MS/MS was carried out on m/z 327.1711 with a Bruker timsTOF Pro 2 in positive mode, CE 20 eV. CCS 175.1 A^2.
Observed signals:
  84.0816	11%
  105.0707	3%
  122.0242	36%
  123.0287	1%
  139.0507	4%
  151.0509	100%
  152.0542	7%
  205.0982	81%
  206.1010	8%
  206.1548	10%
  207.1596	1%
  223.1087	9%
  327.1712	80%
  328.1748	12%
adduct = [M+H]+
formula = C19H22N2O3
smiles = O=C(c1cccnc1O)N1CCC(OCCc2ccccc2)CC1
